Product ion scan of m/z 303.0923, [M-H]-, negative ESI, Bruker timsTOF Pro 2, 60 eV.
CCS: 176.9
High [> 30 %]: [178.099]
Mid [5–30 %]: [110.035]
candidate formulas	C14H16N4O2S (+0.6 ppm), C11H20ClF3N2S (+2.6 ppm), C8H22Cl2N6S (-2.6 ppm); 51 CHNOPSFCl formulas within 10 ppm
formula	C14H16N4O2S
smiles	O=C(Nc1nnc(-c2ccco2)s1)N1CC2CCCC2C1
